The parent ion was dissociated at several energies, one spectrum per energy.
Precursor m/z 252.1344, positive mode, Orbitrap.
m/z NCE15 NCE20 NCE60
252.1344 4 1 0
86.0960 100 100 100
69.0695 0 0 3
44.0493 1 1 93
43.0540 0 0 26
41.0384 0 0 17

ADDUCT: [M+H]+
FRAGMENTS: 86.0960 C5H12N+; 44.0493 C2H6N+; 43.0540 C3H7+; 41.0384 C3H5+
FORMULA: C12H17N3O3
SMILES: CC(C)CC(N)C(=O)Nc1ccc([N+](=O)[O-])cc1
